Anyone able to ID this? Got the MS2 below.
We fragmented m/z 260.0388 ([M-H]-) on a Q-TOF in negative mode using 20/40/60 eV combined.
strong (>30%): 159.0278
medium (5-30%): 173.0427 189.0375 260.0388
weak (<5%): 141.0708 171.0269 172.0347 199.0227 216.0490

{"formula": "C13H11NO3S", "smiles": "O=C(O)CNC(=O)c1ccc(-c2ccccc2)s1"}
